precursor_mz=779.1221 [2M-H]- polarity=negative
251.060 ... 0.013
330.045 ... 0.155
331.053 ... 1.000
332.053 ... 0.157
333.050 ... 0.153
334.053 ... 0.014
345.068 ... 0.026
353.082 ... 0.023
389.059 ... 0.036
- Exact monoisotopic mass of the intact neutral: 390.0652
- Empirical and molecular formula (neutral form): C15H19ClN2O6S
- Which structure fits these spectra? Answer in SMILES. CS(=O)(=O)N1CCC(C(=O)Nc2ccc(OCC(=O)O)c(Cl)c2)CC1
- MS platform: Bruker timsTOF Pro 2
- CE: 60 eV
- CCS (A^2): 213.2
